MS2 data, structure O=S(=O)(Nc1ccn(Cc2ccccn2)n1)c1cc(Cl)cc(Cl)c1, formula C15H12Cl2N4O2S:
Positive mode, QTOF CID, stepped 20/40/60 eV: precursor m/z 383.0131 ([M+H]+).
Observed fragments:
65.0391,3;
92.0498,41 [C6H6N+];
93.0575,100 [C6H7N+];
96.0559,9 [C4H6N3+];
157.0643,4;
173.0828,5 [C9H9N4+];
174.0905,28;
383.0129,63 [C15H13Cl2N4O2S+]
